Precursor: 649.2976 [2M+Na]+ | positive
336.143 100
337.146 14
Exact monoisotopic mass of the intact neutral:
313.1539
Elemental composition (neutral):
C16H19N5O2
Can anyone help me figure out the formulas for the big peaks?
336.143 C16H19N5NaO2+
Which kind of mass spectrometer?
Bruker timsTOF Pro 2
Energy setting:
20 eV
Collision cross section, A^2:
248.2
